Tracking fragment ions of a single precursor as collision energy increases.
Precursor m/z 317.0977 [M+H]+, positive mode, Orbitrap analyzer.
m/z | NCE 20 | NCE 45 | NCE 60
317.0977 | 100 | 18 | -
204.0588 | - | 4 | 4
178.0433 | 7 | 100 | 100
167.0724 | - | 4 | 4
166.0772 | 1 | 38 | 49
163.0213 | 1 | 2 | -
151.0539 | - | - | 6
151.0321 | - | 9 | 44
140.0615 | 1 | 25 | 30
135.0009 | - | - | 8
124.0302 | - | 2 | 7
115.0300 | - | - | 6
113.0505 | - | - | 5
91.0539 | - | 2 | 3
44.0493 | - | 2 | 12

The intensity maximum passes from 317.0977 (C14H14FN6S+) at low energy to 178.0433 (C8H8N3S+) at high energy.
- Main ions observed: 178.0433 C8H8N3S+, 166.0772 C8H9FN3+, 140.0615 C6H7FN3+, 44.0493 C2H6N+
- Based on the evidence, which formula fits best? C14H13FN6S
- Can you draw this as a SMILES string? Fc1cnc(N2CCN(c3ncnc4sccc34)CC2)nc1
